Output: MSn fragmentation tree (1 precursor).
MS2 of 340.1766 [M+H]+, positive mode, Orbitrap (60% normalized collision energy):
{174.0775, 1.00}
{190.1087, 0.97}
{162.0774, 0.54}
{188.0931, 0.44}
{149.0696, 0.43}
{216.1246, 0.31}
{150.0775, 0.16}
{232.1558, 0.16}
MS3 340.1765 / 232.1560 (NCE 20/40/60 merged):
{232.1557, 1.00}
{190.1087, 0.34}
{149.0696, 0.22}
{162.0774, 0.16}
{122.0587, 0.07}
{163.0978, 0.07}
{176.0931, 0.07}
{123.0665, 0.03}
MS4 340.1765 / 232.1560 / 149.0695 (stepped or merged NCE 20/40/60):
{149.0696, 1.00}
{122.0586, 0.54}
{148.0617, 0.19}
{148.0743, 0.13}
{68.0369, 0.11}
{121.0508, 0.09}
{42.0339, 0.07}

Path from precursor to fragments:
C18H22N5O2+, minus C6H4O2 gives C12H18N5+, minus C6H11 gives C6H7N5+
Q: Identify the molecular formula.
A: C18H21N5O2
Q: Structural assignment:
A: CCCN(CC1COc2ccccc2O1)c1ncnc2c1ncn2C
Q: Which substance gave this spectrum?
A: N-[(2,3-dihydro-1,4-benzodioxin-2-yl)methyl]-9-methyl-N-propyl-9H-purin-6-amine
